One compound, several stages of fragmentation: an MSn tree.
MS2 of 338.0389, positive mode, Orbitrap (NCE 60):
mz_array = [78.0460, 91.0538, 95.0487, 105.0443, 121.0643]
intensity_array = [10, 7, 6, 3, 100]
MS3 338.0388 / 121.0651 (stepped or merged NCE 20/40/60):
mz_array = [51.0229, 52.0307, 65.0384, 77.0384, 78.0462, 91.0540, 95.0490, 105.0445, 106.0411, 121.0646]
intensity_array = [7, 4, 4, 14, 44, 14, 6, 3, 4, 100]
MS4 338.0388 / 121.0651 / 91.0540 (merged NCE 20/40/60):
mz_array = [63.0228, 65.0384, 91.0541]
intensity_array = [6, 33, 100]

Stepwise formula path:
C15H17BrNO3+, minus C7H8BrNO2 gives C8H9O+, minus CH2O gives C7H7+
Adduct	[M+H]+
Formula	C15H16BrNO3
Smiles	CCOc1cc(OCc2ccc(OC)cc2)ncc1Br
